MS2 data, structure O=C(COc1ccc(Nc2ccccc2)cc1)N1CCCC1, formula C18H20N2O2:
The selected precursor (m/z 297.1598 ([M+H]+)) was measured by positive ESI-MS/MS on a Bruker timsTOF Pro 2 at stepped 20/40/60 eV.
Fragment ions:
Product m/z	Abundance
72.0807	22
114.0916	9
128.0606	11
129.0700	14
154.0657	4
156.0811	10
184.0762	68
185.0840	100
198.0920	28
226.0868	5
297.1599	23
Collision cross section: 180.9
